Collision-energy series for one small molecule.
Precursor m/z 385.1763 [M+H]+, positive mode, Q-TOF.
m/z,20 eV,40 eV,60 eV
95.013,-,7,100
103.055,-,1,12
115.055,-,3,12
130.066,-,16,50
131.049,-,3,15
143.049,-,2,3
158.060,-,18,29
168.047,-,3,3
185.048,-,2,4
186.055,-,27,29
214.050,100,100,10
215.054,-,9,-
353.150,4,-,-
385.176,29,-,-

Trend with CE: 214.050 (C12H8NO3+) dominant early, 95.013 (C5H3O2+) dominant late.
Composition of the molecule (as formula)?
C21H24N2O5
Enter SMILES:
COC(=O)C1CCN(C(=O)c2cccc(NC(=O)c3ccco3)c2)C1C(C)C
Q: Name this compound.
methyl (2S,3S)-1-[3-(furan-2-amido)benzoyl]-2-(propan-2-yl)pyrrolidine-3-carboxylate
